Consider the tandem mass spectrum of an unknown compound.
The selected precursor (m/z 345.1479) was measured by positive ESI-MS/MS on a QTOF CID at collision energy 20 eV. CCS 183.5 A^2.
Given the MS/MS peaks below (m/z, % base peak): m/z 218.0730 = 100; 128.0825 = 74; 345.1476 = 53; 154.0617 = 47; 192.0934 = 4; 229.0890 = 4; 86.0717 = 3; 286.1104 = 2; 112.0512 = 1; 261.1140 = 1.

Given [M+H]+, one obtains M = 345.1479 - 1.0073 = 344.1406 Da.
Accurate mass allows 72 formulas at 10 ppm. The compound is C16H17FN6O2 (+2.7 ppm, 11 rings plus double bonds).
Diagnostic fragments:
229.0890 C12H10FN4+, loss of C4H8N2O2
218.0730 C11H9FN3O+, loss of C5H9N3O
192.0934 C10H11FN3+, loss of C6H7N3O2
154.0617 C6H8N3O2+, loss of C10H10FN3
128.0825 C5H10N3O+, loss of C11H8FN3O
Our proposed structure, Cc1nc(CN(C)C(=O)Nc2cc(C)n(-c3cccc(F)c3)n2)no1, matches the formula C16H17FN6O2.
